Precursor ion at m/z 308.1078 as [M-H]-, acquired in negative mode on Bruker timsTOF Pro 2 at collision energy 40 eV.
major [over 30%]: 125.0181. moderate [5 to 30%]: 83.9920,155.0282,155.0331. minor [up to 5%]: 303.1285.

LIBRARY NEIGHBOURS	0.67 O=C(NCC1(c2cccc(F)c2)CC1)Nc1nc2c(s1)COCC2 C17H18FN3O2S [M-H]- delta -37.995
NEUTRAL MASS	309.1147
CANDIDATE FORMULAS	C12H13F2N7O (+0.4 ppm), C14H19N3O3S (+1.2 ppm), C13H22Cl2FN3 (-7.8 ppm), C14H16FN3O4 (+8.4 ppm), C11H23N3O3S2 (-9.7 ppm); 39 CHNOPSFCl formulas within 10 ppm
FORMULA	C14H19N3O3S
SMILES	O=C(Nc1nc2c(s1)COCC2)NC1CC(CO)C2CC12
